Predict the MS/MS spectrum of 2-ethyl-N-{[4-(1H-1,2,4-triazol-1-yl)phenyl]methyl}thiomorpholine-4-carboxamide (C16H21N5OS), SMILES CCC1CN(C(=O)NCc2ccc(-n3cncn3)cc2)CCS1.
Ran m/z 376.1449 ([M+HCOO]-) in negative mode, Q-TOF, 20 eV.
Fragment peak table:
WEAK: 338.1108,339.1184 | MEDIUM: 199.0613,199.0668,270.1364 | STRONG: 130.0705,242.1048,330.1409
CCS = 192.1
